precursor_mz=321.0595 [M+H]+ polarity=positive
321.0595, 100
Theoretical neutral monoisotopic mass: 320.0524
Candidate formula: C15H17BrN2O
Which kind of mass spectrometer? Orbitrap ID-X
Which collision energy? NCE 20
